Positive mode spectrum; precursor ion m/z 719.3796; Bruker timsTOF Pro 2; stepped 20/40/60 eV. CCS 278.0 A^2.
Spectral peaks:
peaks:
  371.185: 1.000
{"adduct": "[2M+Na]+", "neutral_mass": "348.1950", "formula": "C21H24N4O"}
